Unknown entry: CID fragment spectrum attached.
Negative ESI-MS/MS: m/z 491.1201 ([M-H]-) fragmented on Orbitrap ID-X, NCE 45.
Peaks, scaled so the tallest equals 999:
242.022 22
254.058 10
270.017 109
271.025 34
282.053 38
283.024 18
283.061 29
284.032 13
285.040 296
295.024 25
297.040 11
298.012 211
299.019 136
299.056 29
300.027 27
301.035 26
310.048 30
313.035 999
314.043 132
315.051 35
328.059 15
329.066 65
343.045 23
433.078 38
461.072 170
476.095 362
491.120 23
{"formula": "C23H24O12", "smiles": "COc1c(OC2OC(CO)C(O)C(O)C2O)cc2c(c1O)C(=O)c1c(cc(C)c(O)c1OC)C2=O", "name": "3-(beta-D-Glucopyranosyloxy)-1,7-dihydroxy-2,8-dimethoxy-6-methyl-9,10-anthracenedione", "reported_from": "Senna obtusifolia, Senna tora"}
